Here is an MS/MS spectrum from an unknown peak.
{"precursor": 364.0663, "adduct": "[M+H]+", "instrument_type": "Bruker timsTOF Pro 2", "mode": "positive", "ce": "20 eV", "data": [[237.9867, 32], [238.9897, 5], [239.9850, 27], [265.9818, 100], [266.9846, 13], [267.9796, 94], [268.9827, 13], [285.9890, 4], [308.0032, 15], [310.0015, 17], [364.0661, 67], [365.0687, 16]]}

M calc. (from [M+H]+): 364.0663 - 1.0073 = 363.0590 Da
Allowing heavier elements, C16H18BrN3O2 fits at +2.2 ppm (RDBE 9).
Product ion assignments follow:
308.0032 C12H11BrN3O2+, loss of butene (C4H8)
237.9867 C10H9BrNO+, loss of C6H10N2O
Fragment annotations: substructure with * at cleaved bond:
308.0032 *c1noc(C2CCN(c3ccccc3Br)C2=O)n1
237.9867 *C1CCN(c2ccccc2Br)C1=O
Conclusion: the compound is CC(C)(C)c1noc(C2CCN(c3ccccc3Br)C2=O)n1, formula C16H18BrN3O2.
